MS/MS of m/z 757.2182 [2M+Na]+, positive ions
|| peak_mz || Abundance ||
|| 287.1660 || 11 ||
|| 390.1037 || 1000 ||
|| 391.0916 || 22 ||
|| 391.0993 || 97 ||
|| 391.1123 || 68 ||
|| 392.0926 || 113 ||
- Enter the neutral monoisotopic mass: 367.1137
- Composition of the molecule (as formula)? C15H21N5O2S2
- Instrument: Bruker timsTOF Pro 2
- CE: stepped 20/40/60 eV
- Collision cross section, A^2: 260.6
